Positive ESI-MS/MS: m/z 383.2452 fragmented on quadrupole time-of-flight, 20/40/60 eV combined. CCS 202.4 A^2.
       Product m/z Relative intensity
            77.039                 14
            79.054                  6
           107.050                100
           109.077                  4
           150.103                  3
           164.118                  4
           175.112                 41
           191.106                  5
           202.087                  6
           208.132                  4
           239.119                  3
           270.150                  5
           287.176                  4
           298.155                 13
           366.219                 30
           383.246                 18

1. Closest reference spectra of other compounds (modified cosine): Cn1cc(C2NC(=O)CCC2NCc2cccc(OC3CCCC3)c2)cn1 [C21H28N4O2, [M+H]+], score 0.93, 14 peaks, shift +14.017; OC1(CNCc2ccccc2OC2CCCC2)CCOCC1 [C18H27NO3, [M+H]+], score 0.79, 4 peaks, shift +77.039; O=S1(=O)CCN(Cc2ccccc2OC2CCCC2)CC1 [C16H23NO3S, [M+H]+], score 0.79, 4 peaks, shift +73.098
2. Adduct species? [M+H]+
3. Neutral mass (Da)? 382.2369
4. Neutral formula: C22H30N4O2
5. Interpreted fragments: 366.219 C22H28N3O2+; 175.112 C12H15O+; 107.050 C7H7O+
6. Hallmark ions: 77.039 = phenyl
7. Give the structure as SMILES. O=C1CCC(NCc2cccc(OC3CCCC3)c2)C(c2cnn(CC)c2)N1
